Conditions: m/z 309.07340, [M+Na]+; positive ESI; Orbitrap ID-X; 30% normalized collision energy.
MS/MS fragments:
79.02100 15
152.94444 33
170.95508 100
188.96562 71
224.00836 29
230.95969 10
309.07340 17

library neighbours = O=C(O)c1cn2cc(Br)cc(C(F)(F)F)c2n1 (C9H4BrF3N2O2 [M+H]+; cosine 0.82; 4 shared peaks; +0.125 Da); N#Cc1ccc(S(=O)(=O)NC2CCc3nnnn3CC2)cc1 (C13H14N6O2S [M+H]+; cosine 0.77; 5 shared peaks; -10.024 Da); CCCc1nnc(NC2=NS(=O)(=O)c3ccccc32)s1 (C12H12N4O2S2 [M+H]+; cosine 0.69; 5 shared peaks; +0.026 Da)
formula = C16H14O5
fragments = 224.00836 C11H5NaO4+
rdbe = 10
class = Furanocoumarins
np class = Shikimates and Phenylpropanoids / Coumarins / Furocoumarins
name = Heraclenin
smiles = CC1(C)OC1COc1c2occc2cc2ccc(=O)oc12
main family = Apiaceae
